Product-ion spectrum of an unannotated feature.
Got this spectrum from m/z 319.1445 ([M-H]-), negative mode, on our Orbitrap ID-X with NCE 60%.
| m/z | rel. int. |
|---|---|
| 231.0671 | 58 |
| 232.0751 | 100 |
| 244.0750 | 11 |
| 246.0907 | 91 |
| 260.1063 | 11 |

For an [M-H]- ion, the uncharged species has mass 319.1445 + 1.0073 = 320.1518 Da.
16 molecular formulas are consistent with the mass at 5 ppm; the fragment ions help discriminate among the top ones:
C10H18F2N8O2 -0.9 ppm, 100%
C12H21F5N2O2 -1.7 ppm, 100%
C20H20N2O2 -2.2 ppm, 100%
C13H17FN8O +2.6 ppm, 100%
C9H22F2N4O6 +3.2 ppm, 100%
Result: C20H20N2O2 (-2.2 ppm, RDBE 12). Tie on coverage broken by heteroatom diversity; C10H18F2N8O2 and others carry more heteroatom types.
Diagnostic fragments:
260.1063 C18H14NO-, loss of C2H5NO
246.0907 C17H12NO-, loss of C3H7NO
244.0750 C17H10NO-, loss of C3H9NO
232.0751 C16H10NO-, loss of C4H9NO
231.0671 C16H9NO-, loss of C4H10NO
Proposed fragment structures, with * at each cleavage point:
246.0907 *CC(*)c1c(-c2cccc(OC)c2)[nH]c2ccccc12
232.0751 *C(*)c1c(-c2cccc(OC)c2)[nH]c2ccccc12
The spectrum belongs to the C20H20N2O2 compound COc1cccc(-c2[nH]c3ccccc3c2C2CCC(=O)N2C)c1.
